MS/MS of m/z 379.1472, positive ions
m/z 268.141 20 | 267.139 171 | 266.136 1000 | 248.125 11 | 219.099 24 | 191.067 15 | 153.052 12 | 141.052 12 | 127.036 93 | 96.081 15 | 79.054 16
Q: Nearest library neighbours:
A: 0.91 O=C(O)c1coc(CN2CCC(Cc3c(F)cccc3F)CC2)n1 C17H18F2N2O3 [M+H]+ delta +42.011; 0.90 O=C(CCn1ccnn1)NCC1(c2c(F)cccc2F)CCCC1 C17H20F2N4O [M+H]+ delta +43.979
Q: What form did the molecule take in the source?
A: [M+H]+
Q: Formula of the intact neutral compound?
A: C19H20F2N2O4
Q: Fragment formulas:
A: 266.136 C15H18F2NO+, 127.036 C7H5F2+
Q: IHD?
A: 10
Q: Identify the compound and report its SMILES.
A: O=C(O)c1coc(CN2C3CCC2CC(O)(Cc2ccc(F)cc2F)C3)n1
Q: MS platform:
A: Bruker timsTOF Pro 2
Q: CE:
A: 40 eV
Q: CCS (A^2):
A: 185.8
